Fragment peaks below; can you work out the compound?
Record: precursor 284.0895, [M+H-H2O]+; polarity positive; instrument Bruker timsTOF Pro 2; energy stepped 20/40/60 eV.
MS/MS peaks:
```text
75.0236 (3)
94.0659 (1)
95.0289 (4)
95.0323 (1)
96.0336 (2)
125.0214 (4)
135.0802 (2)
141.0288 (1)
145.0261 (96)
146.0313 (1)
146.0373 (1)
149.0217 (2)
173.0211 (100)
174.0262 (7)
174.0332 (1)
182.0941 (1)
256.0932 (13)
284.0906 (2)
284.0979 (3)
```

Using [M+H-H2O]+, the arithmetic 284.0895 + 17.0033 gives 301.0928 Da for M.
Taking C14H14F3NO3 from the 42 candidates at 10 ppm (+0.7 ppm error, RDBE 7).
Key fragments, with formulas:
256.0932 C13H13F3NO+, loss of carbon monoxide (CO)
173.0211 C8H4F3O+, loss of C6H9NO
145.0261 C7H4F3+, loss of C7H9NO2
Proposed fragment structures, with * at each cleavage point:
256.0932 *C1CCCN(C(=O)c2ccc(C(F)(F)F)cc2)C1
173.0211 *C(=O)c1ccc(C(F)(F)F)cc1
145.0261 *c1ccc(C(F)(F)F)cc1
What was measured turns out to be O=C(O)C1CCCN(C(=O)c2ccc(C(F)(F)F)cc2)C1, i.e. C14H14F3NO3.
